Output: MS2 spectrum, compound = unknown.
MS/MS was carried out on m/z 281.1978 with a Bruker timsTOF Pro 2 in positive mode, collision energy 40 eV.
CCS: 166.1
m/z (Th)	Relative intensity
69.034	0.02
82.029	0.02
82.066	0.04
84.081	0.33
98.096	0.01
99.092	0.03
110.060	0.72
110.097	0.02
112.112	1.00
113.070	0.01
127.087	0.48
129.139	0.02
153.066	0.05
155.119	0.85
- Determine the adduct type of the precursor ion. [M+H]+
- Proposed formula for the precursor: C14H25N4O2+
- Give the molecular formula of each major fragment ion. 155.119 C8H15N2O+; 153.066 C7H9N2O2+; 127.087 C6H11N2O+; 112.112 C7H14N+; 110.060 C6H8NO+; 84.081 C5H10N+; 82.066 C5H8N+
- Determine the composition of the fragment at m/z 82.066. C5H8N+
- Formula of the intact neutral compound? C14H24N4O2
- How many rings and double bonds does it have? 5
- Substructures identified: tertiary amine; urea; pyrrolidine
- Which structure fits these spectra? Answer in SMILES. CCN1CCCC1CNC(=O)NCc1nc(C)c(C)o1
